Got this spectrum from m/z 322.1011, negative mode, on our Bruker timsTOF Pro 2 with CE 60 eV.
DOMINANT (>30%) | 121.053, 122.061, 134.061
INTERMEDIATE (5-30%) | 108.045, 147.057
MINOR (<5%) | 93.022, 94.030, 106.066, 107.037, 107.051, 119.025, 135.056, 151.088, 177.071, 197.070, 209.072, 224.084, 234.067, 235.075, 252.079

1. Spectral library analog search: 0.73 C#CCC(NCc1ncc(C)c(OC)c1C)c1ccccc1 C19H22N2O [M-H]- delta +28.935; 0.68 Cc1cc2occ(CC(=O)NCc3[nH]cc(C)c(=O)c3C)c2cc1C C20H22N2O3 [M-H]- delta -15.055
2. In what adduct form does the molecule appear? [M-H]-
3. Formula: C15H15F2N3O3
4. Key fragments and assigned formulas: 134.061 C8H8NO-, 122.061 C7H8NO-, 121.053 C7H7NO-
5. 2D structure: Cc1c[nH]c(CNC(=O)c2ccc(OC(F)F)cn2)c(C)c1=O
6. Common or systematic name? 5-(difluoromethoxy)-N-[(3,5-dimethyl-4-oxo-1,4-dihydropyridin-2-yl)methyl]pyridine-2-carboxamide
